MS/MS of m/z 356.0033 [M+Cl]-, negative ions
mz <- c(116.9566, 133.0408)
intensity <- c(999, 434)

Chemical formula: C14H12ClN3O2S. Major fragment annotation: 133.0408 C7H5N2O-; 116.9566 C4H2ClS-. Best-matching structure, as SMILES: O=C(NCCn1cc(-c2ccoc2)cn1)c1ccc(Cl)s1. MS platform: Orbitrap ID-X. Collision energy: 60% (normalized).
